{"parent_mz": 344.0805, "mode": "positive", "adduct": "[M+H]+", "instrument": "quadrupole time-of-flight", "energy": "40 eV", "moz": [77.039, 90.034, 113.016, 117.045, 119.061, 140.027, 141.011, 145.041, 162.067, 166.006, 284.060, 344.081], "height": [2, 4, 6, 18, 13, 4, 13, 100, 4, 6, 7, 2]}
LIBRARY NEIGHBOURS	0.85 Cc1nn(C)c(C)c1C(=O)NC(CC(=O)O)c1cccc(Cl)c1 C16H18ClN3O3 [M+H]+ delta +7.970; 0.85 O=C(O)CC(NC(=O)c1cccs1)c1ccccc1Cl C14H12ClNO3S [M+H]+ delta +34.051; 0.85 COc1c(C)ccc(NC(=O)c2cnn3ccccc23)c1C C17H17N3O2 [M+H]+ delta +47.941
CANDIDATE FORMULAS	C9H12F3N5O6 (-2.2 ppm), C17H14ClN3O3 (+2.5 ppm), C9H18ClN5O5S (+4.4 ppm), C12H23Cl2N3S2 (+6.3 ppm); 93 CHNOPSFCl formulas within 10 ppm
FORMULA	C17H14ClN3O3
GROUPS	carboxylic acid; amide; benzene ring; pyrazole; aryl chloride
SMILES	O=C(O)CC(NC(=O)c1ccc2[nH]ncc2c1)c1cccc(Cl)c1
